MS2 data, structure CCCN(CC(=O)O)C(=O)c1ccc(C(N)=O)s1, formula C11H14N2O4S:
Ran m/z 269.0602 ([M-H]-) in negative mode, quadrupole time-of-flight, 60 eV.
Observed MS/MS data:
Peak;Ion m/z;I(rel);annotation
1;97.012;100;C5H5S-
2;96.003;54;C5H4S-
3;94.996;51;C5H3S-
4;82.996;18;C4H3S-
5;122.991;14;C6H3OS-
6;104.014;4;
7;68.979;4;
8;81.986;2;C4H2S-
9;124.033;2;
